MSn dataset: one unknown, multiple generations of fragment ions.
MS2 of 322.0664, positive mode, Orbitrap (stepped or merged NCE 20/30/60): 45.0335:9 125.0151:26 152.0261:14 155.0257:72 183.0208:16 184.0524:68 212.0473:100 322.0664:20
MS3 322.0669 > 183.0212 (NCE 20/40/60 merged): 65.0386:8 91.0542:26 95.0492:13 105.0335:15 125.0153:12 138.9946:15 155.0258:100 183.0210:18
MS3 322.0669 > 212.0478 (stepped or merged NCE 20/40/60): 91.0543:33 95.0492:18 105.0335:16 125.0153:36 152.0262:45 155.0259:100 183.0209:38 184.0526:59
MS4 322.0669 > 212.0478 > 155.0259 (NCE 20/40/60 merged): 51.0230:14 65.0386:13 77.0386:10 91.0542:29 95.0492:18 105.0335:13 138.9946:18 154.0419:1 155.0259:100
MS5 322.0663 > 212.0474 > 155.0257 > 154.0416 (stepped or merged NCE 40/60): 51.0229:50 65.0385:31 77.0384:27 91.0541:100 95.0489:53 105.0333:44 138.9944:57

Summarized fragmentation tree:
C16H17ClNO2S+ -(C7H9NS)-> C9H8ClO2+
C16H17ClNO2S+ -(C6H6S)-> C10H11ClNO2+ -(C2H3NO)-> C8H8ClO+
adduct	[M+H]+
formula	C16H16ClNO2S
smiles	COC(=O)C(c1ccccc1Cl)N1CCc2sccc2C1
name	clopidogrel
